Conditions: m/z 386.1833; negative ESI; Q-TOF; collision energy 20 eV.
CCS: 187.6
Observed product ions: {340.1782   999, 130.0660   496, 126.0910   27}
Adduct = [M+HCOO]-
Candidate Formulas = C18H23N5O2 (-0.2 ppm), C14H28FNO7 (+0.3 ppm), C15H27ClF3N3 (+1.6 ppm), C13H26F3N5S (-2.9 ppm); 28 CHNOPSFCl formulas within 10 ppm
Formula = C18H23N5O2
Fragments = 340.1782 C18H22N5O2-
Groups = amide; benzene ring; morpholine
Smiles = Cc1ccccc1Cc1nnn(CC(=O)N2CCOCC2C2CC2)n1
